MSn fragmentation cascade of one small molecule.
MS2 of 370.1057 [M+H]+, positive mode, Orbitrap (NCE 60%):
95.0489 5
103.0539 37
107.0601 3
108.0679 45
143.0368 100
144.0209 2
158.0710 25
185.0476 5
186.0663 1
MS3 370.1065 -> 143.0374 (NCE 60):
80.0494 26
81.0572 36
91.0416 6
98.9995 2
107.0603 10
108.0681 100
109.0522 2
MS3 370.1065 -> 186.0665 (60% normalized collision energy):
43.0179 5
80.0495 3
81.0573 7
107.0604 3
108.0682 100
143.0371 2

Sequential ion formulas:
C18H17ClN5O2+ -(C12H9N3O2)-> C6H8ClN2+
C18H17ClN5O2+ -(C8H9ClN2O)-> C10H8N3O+
Molecular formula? C18H16ClN5O2
What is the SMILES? CC(=O)Nc1cc(NC(=O)Cc2cnn(-c3ccccc3)n2)ccc1Cl
